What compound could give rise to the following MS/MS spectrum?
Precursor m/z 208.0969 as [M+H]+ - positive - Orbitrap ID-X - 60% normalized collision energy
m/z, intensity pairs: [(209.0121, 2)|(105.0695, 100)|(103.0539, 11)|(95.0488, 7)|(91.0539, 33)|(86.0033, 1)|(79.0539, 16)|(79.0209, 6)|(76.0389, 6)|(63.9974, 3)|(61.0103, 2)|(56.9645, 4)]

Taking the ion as [M+H]+, the neutral mass is 208.0969 - 1.0073 = 207.0896 Da.
3 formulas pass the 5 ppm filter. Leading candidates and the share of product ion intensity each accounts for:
C11H13NO3 +0.4 ppm, 90%
C9H15F2NS +1.4 ppm, 9%
C6H14ClN5O +4.5 ppm, 0%
Discriminating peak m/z 76.0389: C11H13NO3 explains as C2H6NO2+; C9H15F2NS has no candidate.
We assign C11H13NO3, which fits the MS/MS peaks best (+0.4 ppm; RDBE = 6).
Fragment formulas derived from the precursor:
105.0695 C8H9+, loss of C3H5NO3
103.0539 C8H7+, loss of C3H7NO3
91.0539 C7H7+, loss of C4H7NO3; benzyl/tropylium
79.0539 C6H7+, loss of C5H7NO3
76.0389 C2H6NO2+, loss of C9H8O
Cleavage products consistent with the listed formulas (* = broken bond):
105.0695 *CCc1ccccc1
103.0539 *CCc1ccccc1
91.0539 *Cc1ccccc1
79.0539 *c1ccccc1
The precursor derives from Phenylpropionylglycine (C11H13NO3), SMILES O=C(O)CNC(=O)CCc1ccccc1.
